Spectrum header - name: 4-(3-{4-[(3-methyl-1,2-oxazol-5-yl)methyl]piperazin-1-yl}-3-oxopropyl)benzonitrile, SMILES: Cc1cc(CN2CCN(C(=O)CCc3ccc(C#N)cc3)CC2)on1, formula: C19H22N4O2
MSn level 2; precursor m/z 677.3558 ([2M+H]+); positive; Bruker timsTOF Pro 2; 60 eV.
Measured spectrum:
mz,intensity
96.046,70
99.093,108
130.068,93
141.103,44
182.129,999
201.103,69
227.119,69
256.147,588
257.138,104
339.180,160
